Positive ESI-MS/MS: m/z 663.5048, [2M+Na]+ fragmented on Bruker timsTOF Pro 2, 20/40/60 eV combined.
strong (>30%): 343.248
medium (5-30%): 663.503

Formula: C18H32N4O
